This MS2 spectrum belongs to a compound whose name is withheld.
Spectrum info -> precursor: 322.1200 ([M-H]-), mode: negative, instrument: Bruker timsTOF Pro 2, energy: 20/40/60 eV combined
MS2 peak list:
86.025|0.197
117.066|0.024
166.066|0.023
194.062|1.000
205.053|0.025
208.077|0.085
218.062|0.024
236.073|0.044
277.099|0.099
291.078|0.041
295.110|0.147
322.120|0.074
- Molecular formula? C18H17N3O3
- Structure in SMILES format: CNC(=O)C(O)CNC(=O)c1ccccc1-c1ccccc1C#N
